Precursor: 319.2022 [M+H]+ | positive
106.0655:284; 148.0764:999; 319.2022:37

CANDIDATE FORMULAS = C18H26N2O3 (+1.8 ppm), C8H24F2N8O3 (+3.1 ppm), C17H31ClO3 (-3.9 ppm), C18H29ClF2 (+7.3 ppm), C15H30N2O3S (-8.8 ppm); 17 CHNOPSFCl formulas within 10 ppm
FORMULA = C18H26N2O3
FRAGMENTS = 148.0764 C9H10NO+, 106.0655 C7H8N+
GROUPS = amide; tertiary amine; benzene ring; morpholine
SMILES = CCC1CN(Cc2ccc(NC(C)=O)cc2)CC2(CCOC2)O1
NAME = N-[4-({7-ethyl-2,6-dioxa-9-azaspiro[4.5]decan-9-yl}methyl)phenyl]acetamide
INSTRUMENT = Bruker timsTOF Pro 2
COLLISION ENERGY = 20 eV
CCS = 182.9
